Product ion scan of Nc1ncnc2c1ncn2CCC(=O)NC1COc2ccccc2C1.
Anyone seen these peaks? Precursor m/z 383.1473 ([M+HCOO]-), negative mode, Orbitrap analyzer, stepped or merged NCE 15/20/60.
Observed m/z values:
strong (>30%): 134.0466 337.1419
medium (5-30%): 44.9977 107.0358
